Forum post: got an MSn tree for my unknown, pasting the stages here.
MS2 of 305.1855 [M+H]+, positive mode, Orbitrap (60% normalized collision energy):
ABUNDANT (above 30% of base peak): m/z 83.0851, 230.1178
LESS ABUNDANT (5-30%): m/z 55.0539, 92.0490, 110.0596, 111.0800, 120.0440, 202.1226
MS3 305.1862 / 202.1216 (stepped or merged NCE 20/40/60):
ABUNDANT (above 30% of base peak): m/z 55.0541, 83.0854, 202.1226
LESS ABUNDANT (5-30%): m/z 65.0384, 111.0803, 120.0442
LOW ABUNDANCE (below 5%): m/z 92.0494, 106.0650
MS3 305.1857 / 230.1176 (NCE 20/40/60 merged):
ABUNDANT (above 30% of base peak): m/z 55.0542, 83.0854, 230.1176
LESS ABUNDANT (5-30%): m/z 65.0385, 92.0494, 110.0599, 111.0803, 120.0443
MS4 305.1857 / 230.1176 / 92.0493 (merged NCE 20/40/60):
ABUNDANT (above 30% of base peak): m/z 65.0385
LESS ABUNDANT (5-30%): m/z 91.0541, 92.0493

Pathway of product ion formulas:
C17H25N2O3+, minus C4H9NO2 gives C13H16NO+
C17H25N2O3+, minus C3H9NO gives C14H16NO2+, minus C8H10O2 gives C6H6N+
FORMULA	C17H24N2O3
SMILES	COCCNC(=O)c1cccc(NC(=O)C2CCCCC2)c1
